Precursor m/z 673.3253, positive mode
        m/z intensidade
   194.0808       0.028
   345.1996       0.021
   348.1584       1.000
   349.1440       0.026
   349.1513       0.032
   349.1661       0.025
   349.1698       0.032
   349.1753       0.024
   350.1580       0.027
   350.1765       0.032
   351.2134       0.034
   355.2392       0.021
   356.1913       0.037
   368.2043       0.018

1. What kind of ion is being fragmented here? [2M+Na]+
2. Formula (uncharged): C20H23NO3
3. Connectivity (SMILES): CC(C)C(c1ccccc1)N(C)C(=O)c1cccc(CC(=O)O)c1
4. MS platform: Bruker timsTOF Pro 2
5. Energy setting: 60 eV
6. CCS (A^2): 261.3
